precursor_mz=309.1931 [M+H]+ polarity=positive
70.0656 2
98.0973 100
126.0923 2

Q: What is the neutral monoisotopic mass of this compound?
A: 308.1848
Q: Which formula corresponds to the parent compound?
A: C15H24N4O3
Q: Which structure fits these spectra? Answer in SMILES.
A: CCN(CC(=O)N1CCOC(C)C1c1nc(C)no1)C1CC1
Q: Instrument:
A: Bruker timsTOF Pro 2
Q: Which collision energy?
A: 40 eV
Q: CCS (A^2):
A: 173.2
